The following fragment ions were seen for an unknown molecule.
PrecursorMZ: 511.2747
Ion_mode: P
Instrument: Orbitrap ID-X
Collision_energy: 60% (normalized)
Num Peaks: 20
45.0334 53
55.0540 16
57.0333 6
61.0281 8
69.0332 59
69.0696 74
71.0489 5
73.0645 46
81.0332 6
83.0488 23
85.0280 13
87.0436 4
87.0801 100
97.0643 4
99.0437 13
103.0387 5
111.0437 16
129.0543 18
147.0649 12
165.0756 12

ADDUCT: [M+H]+
FORMULA: C23H42O12
SMILES: CCC(C)C(O)C(=O)OC(C(=O)OC(C(=O)OCC(O)C(O)C(O)C(O)CO)C(C)CC)C(C)C
